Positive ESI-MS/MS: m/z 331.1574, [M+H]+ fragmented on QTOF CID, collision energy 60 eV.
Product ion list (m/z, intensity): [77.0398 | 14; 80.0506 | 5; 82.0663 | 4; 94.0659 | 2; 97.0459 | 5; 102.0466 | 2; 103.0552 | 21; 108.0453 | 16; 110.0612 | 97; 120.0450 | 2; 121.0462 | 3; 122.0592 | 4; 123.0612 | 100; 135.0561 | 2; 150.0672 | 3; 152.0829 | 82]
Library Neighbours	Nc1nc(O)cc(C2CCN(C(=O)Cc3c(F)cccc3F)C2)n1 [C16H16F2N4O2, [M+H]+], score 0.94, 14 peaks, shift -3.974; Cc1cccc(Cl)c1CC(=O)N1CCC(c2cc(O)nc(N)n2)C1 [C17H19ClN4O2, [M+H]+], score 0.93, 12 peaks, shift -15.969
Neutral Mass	330.1492
Formula	C17H19FN4O2
Fragments	123.0612 C8H8F+; 97.0459 C6H6F+; 82.0663 C5H8N+
Name	1-[3-(2-amino-6-hydroxypyrimidin-4-yl)pyrrolidin-1-yl]-2-(2-fluoro-5-methylphenyl)ethan-1-one
Smiles	Cc1ccc(F)c(CC(=O)N2CCC(c3cc(O)nc(N)n3)C2)c1
